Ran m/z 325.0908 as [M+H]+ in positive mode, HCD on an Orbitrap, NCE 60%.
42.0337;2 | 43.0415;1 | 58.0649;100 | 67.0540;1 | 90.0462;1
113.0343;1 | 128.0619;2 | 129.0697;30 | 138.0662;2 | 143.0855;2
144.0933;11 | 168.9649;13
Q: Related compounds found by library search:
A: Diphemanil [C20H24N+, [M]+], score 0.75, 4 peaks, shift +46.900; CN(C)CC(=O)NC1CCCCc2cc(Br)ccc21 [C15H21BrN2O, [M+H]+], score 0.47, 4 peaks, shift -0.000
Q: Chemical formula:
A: C15H21BrN2O
Q: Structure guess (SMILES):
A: c1ccc(CC2(CNC(=O)C(C)(C)N)CC2)cc1Br
